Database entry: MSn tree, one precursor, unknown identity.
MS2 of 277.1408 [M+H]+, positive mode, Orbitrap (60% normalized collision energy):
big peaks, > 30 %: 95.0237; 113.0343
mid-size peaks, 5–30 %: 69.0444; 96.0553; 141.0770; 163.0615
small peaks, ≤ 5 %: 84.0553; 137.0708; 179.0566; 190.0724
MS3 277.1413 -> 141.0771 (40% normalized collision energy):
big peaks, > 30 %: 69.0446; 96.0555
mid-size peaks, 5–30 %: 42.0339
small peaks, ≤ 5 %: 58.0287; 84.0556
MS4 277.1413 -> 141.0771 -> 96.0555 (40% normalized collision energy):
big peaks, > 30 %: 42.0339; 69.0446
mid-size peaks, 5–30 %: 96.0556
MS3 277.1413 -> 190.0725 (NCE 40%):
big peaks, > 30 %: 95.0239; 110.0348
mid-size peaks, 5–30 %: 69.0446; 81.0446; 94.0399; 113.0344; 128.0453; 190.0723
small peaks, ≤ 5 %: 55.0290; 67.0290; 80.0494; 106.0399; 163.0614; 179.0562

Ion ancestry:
C12H17N6O2+ -(C7H8N2O)-> C5H9N4O+ -(CH3NO)-> C4H6N3+
C12H17N6O2+ -(C4H9NO)-> C8H8N5O+
Formula	C12H16N6O2
Smiles	CC(C)n1nccc1C(=O)Nc1cnn(CC(N)=O)c1
Name	N-[1-(carbamoylmethyl)-1H-pyrazol-4-yl]-1-(propan-2-yl)-1H-pyrazole-5-carboxamide
